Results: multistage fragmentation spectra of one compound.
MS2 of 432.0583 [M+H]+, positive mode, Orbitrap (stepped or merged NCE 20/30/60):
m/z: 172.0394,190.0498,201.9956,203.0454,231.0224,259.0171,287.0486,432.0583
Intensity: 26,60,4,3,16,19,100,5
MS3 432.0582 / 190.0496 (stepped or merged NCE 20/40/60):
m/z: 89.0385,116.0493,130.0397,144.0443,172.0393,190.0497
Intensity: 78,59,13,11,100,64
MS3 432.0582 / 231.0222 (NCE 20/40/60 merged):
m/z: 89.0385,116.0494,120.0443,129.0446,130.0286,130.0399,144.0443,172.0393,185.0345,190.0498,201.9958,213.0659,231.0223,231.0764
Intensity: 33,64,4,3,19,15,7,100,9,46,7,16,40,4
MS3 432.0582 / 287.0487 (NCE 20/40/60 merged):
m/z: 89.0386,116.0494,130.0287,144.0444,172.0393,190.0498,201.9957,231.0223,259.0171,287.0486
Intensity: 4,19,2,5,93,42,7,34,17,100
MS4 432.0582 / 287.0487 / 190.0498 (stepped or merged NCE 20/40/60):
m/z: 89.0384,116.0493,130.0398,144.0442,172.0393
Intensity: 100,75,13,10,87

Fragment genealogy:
C20H16ClFN3O3S+, minus C9H9ClFNO gives C11H7N2O2S+
C20H16ClFN3O3S+, minus C6H5ClFN gives C14H11N2O3S+
1. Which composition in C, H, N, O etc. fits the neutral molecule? C20H15ClFN3O3S
2. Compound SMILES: CCn1c(SCC(=O)Nc2ccc(F)c(Cl)c2)nc2c(oc3ccccc32)c1=O
